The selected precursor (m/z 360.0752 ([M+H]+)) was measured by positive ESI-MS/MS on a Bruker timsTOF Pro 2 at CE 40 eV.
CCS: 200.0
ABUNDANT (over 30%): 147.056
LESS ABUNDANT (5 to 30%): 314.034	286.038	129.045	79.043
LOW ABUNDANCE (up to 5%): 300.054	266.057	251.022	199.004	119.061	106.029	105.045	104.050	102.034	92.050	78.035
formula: C17H14ClN3O4
smiles: COc1cc(NC(=O)c2cc(-c3cccnc3)on2)c(OC)cc1Cl
